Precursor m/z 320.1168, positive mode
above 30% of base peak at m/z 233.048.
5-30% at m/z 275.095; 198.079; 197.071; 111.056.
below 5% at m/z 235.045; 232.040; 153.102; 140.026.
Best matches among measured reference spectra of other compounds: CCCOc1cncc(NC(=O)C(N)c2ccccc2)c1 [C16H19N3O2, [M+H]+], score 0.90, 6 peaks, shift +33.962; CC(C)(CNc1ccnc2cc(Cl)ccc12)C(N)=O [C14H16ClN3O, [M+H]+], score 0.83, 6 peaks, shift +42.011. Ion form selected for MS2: [M+H]+. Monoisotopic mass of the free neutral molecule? 319.1088. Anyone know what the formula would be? C16H18ClN3O2. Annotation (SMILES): CCCOc1cncc(NC(=O)C(N)c2cccc(Cl)c2)c1. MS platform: Bruker timsTOF Pro 2. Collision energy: 40 eV. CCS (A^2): 185.2.
